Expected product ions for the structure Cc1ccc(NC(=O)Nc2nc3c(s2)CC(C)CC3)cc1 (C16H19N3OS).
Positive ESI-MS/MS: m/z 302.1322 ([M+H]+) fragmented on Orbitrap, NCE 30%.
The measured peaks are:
strong (>30%): 169.079 [C8H13N2S+]
medium (5-30%): 62.018 195.058 [C9H11N2OS+] 302.131 [C16H20N3OS+]
weak (<5%): 108.081 [C7H10N+]
